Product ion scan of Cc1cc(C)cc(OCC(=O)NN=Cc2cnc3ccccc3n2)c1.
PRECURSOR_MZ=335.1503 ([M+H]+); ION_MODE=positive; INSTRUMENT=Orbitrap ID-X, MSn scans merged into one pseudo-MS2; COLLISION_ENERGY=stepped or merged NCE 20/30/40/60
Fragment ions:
data = {129.0446: (37, "C8H5N2+"), 130.0524: (68, "C8H6N2+"), 135.0804: (39, "C9H11O+"), 143.0602: (47, "C9H7N2+"), 156.0555: (61, "C9H6N3+"), 170.0712: 75, 173.0822: (100, "C9H9N4+"), 185.0822: (74, "C10H9N4+")}
